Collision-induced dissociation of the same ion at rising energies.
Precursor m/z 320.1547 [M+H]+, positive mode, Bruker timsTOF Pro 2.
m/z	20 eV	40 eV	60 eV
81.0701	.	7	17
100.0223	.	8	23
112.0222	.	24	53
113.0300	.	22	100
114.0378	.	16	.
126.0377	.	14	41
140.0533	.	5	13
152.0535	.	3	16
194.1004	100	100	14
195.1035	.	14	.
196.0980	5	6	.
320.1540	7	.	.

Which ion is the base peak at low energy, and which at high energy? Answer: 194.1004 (C11H16NS+) and 113.0300 (C5H7NS+), respectively.
FRAGMENTS: 194.1004 C11H16NS+; 152.0535 C8H10NS+; 140.0533 C7H10NS+; 126.0377 C6H8NS+; 113.0300 C5H7NS+; 112.0222 C5H6NS+; 100.0223 C4H6NS+; 81.0701 C6H9+
FORMULA: C15H21N5OS
NAME: N-[1-(4-methyl-1,3-thiazol-2-yl)cycloheptyl]-2-(1H-1,2,4-triazol-1-yl)acetamide
SMILES: Cc1csc(C2(NC(=O)Cn3cncn3)CCCCCC2)n1
